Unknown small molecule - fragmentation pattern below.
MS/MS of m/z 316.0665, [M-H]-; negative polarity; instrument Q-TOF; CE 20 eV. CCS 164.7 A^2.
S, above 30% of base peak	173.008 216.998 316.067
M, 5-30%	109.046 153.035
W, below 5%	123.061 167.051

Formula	C13H16FNO5S
Smiles	C1(O)(CC)CN(S(=O)(=O)c2cc(C(=O)O)cc(F)c2C)C1
